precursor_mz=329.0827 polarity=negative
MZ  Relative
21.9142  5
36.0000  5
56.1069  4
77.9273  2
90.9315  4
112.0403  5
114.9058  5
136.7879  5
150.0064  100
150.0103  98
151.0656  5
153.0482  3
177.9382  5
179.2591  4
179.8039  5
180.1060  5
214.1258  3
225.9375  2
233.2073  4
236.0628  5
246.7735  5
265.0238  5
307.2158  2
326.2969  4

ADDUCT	[M-H]-
FORMULA	C16H15ClN4O2
PRECURSOR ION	C16H14ClN4O2-
SMILES	c1ccc2[nH]c(C(=O)NC3CC(O)C3n3cccn3)c(Cl)c2c1
NAME	3-chloro-N-[(1S,2R,3R)-3-hydroxy-2-(1H-pyrazol-1-yl)cyclobutyl]-1H-indole-2-carboxamide
INSTRUMENT	Bruker timsTOF Pro 2
COLLISION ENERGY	60 eV
CCS	182.8
